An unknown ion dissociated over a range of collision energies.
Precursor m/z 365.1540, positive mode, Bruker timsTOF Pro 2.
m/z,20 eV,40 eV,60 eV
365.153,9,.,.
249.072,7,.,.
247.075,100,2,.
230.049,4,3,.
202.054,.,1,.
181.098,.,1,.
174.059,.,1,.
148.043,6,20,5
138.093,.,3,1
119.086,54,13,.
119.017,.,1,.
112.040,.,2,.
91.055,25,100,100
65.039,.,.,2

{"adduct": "[M+H]+", "formula": "C18H24N2O4S", "smiles": "CCC(NC(=O)C1CC(=O)N(C2CCS(=O)(=O)C2)C1)c1ccccc1", "name": "1-(1,1-dioxo-1lambda6-thiolan-3-yl)-5-oxo-N-(1-phenylpropyl)pyrrolidine-3-carboxamide"}
